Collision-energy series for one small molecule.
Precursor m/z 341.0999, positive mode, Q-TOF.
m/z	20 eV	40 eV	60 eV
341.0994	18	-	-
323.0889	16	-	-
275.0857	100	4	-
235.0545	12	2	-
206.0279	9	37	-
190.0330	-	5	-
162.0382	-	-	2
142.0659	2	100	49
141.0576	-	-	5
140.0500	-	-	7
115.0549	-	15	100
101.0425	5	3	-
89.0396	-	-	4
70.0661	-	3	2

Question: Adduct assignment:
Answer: [M+H]+
Question: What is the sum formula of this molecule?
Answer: C15H20N2O3S2
Question: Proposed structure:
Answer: CSCC(C)(O)CNS(=O)(=O)c1cccc2cc(C)cnc12
